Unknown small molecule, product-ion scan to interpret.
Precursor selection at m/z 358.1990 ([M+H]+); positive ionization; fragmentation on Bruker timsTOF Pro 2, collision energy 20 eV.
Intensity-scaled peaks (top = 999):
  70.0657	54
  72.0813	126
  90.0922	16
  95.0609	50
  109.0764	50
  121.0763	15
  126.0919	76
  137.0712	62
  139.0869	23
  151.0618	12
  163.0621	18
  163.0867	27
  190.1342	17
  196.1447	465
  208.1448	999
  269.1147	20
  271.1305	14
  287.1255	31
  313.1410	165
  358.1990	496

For [M+H]+ the neutral molecule weighs 358.1990 - 1.0073 = 357.1917.
43 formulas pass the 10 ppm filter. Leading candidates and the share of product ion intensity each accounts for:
C17H23N7O2 +1.1 ppm, 88%
C17H31N3OS2 +2.4 ppm, 88%
C15H28N5O3P -3.5 ppm, 81%
C16H28ClN5O2 -4.0 ppm, 79%
Tied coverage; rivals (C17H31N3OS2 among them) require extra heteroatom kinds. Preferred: C17H23N7O2, +1.1 ppm, RDBE 10.
How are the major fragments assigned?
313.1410 C15H17N6O2+, loss of dimethylamine or ethylamine (C2H7N)
208.1448 C11H18N3O+, loss of C6H6N4O
196.1447 C10H18N3O+, loss of C7H6N4O
137.0712 C7H9N2O+, loss of C10H15N5O
126.0919 C7H12NO+, loss of C10H12N6O
109.0764 C6H9N2+, loss of C11H15N5O2
95.0609 C5H7N2+, loss of C12H17N5O2
72.0813 C4H10N+, loss of C13H14N6O2
70.0657 C4H8N+, loss of C13H16N6O2
Q: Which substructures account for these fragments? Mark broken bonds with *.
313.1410 *CCOC(CNc1ncnc2onc(C)c12)C(*)c1cnn(C)c1
208.1448 *CC1OCCN(CC)C1c1cnn(C)c1
196.1447 *C1OCCN(CC)C1c1cnn(C)c1
126.0919 *CC1OCCN(CC)C1*
Correct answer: CCN1CCOC(CNc2ncnc3onc(C)c23)C1c1cnn(C)c1 with formula C17H23N7O2
Stereochemical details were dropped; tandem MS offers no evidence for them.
